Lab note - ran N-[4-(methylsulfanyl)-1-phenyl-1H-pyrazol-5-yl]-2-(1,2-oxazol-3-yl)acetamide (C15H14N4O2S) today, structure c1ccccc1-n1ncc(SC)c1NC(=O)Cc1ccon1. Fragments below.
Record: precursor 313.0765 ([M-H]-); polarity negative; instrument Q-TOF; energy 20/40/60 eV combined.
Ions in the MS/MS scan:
# dominant [30-100%]
82.0297,189.0369,313.0763
# intermediate [5-30%]
95.9786,117.0453,216.0232,231.0471,246.0707,266.0805,298.0527
# minor [0-5%]
65.9985,68.0139,96.9864,202.0438
CCS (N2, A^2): 170.3
